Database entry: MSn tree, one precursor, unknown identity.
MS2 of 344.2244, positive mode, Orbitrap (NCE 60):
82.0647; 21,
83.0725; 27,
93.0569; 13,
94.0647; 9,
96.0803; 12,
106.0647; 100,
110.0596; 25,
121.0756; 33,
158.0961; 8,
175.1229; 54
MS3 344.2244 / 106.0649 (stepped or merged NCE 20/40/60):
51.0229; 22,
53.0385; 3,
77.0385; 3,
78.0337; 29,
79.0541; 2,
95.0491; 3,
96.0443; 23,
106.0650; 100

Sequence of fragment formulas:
C19H27FN5+, minus C12H19FN4 gives C7H8N+
adduct	[M+H]+
formula	C19H26FN5
smiles	CC(C)c1ncnc(N(C)C2CCCN(Cc3ccccn3)C2)c1F
